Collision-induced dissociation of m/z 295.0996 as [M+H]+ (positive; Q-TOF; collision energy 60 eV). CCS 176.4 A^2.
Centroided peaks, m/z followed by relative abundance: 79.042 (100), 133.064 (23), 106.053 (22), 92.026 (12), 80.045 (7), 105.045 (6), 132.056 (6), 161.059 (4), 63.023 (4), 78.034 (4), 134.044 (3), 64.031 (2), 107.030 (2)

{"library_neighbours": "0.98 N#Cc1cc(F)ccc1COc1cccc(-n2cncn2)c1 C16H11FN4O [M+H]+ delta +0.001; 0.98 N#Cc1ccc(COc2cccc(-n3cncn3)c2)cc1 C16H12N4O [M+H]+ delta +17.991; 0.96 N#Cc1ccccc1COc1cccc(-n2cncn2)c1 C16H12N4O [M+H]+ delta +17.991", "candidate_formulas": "C18H15ClN2 (-0.2 ppm), C8H13ClF2N8 (+1.2 ppm), C16H11FN4O (+2.2 ppm), C10H18F4O3S (+3.6 ppm), C6H17F3N6S2 (+5.1 ppm); 40 CHNOPSFCl formulas within 10 ppm", "formula": "C16H11FN4O", "fragments": "161.059 C8H7N3O+, 132.056 C7H6N3+, 63.023 C5H3+", "groups": "nitrile; benzene ring; aryl fluoride", "smiles": "c1cc(COc2cccc(-n3cncn3)c2)c(F)cc1C#N"}
